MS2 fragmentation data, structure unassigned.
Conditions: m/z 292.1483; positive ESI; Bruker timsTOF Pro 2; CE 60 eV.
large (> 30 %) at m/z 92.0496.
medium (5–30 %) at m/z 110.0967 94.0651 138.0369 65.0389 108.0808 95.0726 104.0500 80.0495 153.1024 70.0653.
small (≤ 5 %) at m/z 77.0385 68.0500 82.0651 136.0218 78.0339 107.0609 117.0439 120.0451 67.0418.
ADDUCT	[M+H]+
FORMULA	C15H21N3OS
GROUPS	amide, tertiary amine, thioether, pyridine, pyrrolidine
SMILES	CSCc1cccnc1C(=O)NC1CCN(C2CC2)C1
NAME	N-(1-cyclopropylpyrrolidin-3-yl)-3-[(methylsulfanyl)methyl]pyridine-2-carboxamide
